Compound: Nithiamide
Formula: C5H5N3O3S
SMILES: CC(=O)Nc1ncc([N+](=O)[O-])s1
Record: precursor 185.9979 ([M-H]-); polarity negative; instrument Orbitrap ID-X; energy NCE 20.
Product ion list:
(45.9930, 29) = NO2-, (57.9753, 46), (95.9784, 66) = C3N2S-, (112.9812, 38) = C3HN2OS-, (113.9890, 174) = C3H2N2OS-, (138.9968, 999) = C5H3N2OS-, (155.9995, 75) = C5H4N2O2S-, (185.9974, 186) = C5H4N3O3S-
